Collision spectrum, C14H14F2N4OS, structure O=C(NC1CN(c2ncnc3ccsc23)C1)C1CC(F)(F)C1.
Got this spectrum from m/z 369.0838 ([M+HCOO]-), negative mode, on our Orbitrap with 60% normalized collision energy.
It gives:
strong (>30%): 41.998 [CNO-] 120.045 [C7H6NO-] 150.012
medium (5-30%): 44.998 92.050 [C6H6N-] 93.034 [C6H5O-] 94.029 [C5H4NO-] 176.028
weak (<5%): 51.023 [C4H3-] 114.035 140.051 149.017 231.034 283.065
